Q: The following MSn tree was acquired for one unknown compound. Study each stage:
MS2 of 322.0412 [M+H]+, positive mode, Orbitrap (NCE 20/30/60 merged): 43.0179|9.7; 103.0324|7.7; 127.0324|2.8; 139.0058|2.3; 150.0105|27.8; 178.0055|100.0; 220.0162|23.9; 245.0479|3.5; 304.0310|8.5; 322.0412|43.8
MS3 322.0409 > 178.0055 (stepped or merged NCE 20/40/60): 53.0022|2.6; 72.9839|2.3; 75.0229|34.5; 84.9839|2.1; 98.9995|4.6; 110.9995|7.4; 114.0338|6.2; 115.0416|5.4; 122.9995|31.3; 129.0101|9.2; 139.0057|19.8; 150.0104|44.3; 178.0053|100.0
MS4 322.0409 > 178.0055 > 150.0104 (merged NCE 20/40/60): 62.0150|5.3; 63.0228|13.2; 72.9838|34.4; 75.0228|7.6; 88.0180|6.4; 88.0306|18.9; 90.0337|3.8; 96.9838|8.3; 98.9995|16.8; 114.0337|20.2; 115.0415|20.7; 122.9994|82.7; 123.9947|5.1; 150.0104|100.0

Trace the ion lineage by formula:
C14H13ClN3O2S+ -(C5H8N2OS)-> C9H5ClNO+ -(CO)-> C8H5ClN+
Question: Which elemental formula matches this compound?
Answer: C14H12ClN3O2S
Question: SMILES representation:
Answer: Cc1onc(-c2ccccc2Cl)c1C(=O)NC1=NCCS1
Question: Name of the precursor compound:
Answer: 3-(2-chlorophenyl)-N-(4,5-dihydro-1,3-thiazol-2-yl)-5-methyl-1,2-oxazole-4-carboxamide
